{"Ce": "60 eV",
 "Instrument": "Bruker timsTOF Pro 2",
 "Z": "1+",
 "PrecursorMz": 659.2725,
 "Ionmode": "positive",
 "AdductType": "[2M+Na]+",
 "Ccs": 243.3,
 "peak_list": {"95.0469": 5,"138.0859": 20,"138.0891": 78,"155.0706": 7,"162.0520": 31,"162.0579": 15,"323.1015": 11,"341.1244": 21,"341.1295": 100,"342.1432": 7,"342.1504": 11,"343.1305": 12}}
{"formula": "C17H22N2O2S", "groups": "alcohol; urea; benzene ring; thiophene", "smiles": "CN(CC(O)C1CC1)C(=O)NCCc1csc2ccccc12"}
